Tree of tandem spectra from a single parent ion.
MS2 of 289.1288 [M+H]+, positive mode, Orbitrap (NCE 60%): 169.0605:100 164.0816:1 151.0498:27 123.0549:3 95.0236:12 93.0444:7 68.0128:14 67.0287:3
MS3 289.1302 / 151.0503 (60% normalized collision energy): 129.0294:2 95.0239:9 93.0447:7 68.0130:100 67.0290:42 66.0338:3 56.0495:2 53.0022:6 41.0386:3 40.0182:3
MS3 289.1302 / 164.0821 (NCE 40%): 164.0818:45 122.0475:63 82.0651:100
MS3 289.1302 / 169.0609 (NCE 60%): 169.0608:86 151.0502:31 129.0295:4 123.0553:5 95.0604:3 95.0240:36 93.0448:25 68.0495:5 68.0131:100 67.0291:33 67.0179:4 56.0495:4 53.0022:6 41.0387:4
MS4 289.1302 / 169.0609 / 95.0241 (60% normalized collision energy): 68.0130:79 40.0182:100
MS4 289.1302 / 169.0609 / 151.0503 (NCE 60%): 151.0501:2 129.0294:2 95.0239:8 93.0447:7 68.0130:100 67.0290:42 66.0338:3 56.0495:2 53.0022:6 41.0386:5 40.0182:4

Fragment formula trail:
C14H17N4O3+, minus C7H10N2O gives C7H7N2O2+
C14H17N4O3+, minus C6H7NO2 gives C8H10N3O+
{"formula": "C14H16N4O3", "smiles": "n12nc(C(=O)N(C)c3cccnc3OC)cc1OCCC2"}
